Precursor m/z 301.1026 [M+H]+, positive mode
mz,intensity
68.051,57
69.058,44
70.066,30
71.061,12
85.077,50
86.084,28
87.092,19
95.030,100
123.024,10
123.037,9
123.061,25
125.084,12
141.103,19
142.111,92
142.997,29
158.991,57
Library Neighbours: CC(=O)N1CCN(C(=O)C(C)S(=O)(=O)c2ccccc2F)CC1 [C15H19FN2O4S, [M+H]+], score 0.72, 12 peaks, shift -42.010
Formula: C13H17FN2O3S
Fragments: 158.991 C6H4FO2S+; 142.111 C7H14N2O+; 95.030 C6H4F+; 85.077 C4H9N2+; 68.051 C4H6N+
Diagnostic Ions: 70.066 = pyrrolinium (proline/pyrrolidine immonium)
Rdbe: 6
Smiles: CC(C(=O)N1CCC(N)C1)S(=O)(=O)c1ccc(F)cc1
Name: 1-(3-aminopyrrolidin-1-yl)-2-(4-fluorobenzenesulfonyl)propan-1-one
Instrument: Bruker timsTOF Pro 2
Collision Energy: 40 eV
Ccs: 165.1
